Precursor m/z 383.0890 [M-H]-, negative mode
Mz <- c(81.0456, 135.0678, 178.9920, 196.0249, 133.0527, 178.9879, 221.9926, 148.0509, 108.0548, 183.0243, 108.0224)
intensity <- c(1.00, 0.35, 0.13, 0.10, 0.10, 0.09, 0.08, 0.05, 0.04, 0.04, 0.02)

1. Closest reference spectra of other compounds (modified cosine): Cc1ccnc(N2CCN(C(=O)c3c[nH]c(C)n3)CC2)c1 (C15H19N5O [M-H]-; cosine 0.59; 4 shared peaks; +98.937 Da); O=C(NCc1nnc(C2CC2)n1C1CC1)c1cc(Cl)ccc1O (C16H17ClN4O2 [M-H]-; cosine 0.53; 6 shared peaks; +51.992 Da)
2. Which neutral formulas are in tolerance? C17H16ClF3N4O (-0.5 ppm), C21H21O3PS (+3.6 ppm), C9H14F6N6O4 (-4.7 ppm); 176 CHNOPSFCl formulas within 10 ppm
3. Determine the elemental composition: C17H16ClF3N4O
4. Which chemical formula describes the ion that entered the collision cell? C17H15ClF3N4O-
5. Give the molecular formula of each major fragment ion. 178.9879 C7H3ClF3-; 148.0509 C7H6N3O-; 135.0678 C6H7N4-; 108.0548 C5H6N3-
6. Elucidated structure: n1nc(CNC(=O)c2cc(Cl)cc(C(F)(F)F)c2)n(C2CC2)c1C1CC1
7. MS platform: Bruker timsTOF Pro 2
8. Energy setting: 60 eV
9. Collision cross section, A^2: 188.6
